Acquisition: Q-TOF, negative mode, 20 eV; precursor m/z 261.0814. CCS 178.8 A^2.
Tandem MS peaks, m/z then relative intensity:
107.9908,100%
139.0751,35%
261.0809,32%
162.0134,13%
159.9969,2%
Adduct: [M-H]-
Predicted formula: C12H14N4OS
Connectivity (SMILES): CC(C)(C)c1nnc(NCc2cc(C#N)cs2)o1
